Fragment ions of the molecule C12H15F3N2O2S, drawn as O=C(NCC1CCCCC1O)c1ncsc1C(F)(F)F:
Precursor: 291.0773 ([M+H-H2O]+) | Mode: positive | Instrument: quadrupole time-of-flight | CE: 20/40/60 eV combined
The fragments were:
{"peaks": [[179.973, 100, "C5HF3NOS+"], [291.078, 55, "C12H14F3N2OS+"], [95.086, 51, "C7H11+"], [197.000, 49, "C5H4F3N2OS+"], [151.978, 32, "C4HF3NS+"], [209.000, 22, "C6H4F3N2OS+"], [67.054, 11, "C5H7+"], [124.967, 9], [176.993, 8, "C5H3F2N2OS+"], [93.070, 5, "C7H9+"], [136.981, 5, "C5HN2OS+"], [198.995, 2]]}
